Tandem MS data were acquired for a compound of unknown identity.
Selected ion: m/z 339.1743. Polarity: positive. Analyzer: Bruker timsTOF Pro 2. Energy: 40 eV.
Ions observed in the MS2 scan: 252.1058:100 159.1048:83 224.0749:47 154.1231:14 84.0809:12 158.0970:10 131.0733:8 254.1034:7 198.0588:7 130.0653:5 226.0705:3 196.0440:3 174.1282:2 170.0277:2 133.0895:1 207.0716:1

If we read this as [M+H]+, the neutral should be 339.1743 - 1.0073 = 338.1670 Da.
Elemental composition C17H26N2O3S (+1.8 ppm, RDBE 6), picked from 43 formulas within 10 ppm.
Here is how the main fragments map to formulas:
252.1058 C13H18NO2S+, loss of C4H9NO
224.0749 C11H14NO2S+, loss of C6H13NO
159.1048 C11H13N+, loss of C6H14NO3S
154.1231 C9H16NO+, loss of C8H11NO2S
84.0809 C5H10N+, loss of C12H17NO3S; tetrahydropyridinium (piperidine type)
Fragment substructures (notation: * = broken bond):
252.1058 *C1CCCN(c2ccc(S(=O)(=O)CC)cc2)C1
159.1048 *c1ccc(N2CCCC(*)C2)cc1
154.1231 *CCCC(C*)NC(=O)CCC
84.0809 *C1CCCN(*)C1
The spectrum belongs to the C17H26N2O3S compound CCCC(=O)NC1CCCN(c2ccc(S(=O)(=O)CC)cc2)C1.
